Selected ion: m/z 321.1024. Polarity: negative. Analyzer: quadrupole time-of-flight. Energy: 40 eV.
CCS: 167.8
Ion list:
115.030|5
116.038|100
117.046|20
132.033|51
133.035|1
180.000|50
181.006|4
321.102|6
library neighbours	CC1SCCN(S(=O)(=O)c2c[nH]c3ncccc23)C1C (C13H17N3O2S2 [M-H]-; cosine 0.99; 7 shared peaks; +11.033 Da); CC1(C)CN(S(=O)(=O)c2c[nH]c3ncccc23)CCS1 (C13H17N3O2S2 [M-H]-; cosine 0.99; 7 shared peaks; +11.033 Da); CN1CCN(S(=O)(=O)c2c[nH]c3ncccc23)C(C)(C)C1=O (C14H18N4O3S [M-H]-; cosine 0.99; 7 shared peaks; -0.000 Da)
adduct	[M-H]-
neutral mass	322.1100
candidate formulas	C14H18N4O3S (-0.9 ppm), C14H24ClO4P (-1.2 ppm), C12H15FN8S (-8.6 ppm); 59 CHNOPSFCl formulas within 10 ppm
formula	C14H18N4O3S
rdbe	8
groups	amide, sulfonamide, pyridine, piperidine
smiles	CNC(=O)C1CCCCN1S(=O)(=O)c1c[nH]c2ncccc12
